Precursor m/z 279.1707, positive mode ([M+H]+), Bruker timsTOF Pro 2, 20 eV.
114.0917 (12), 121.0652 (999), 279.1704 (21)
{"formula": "C15H22N2O3", "fragments": "121.0652 C8H9O+", "rdbe": "6", "smiles": "COCC1(C(N)=O)CCCN1Cc1ccc(OC)cc1"}
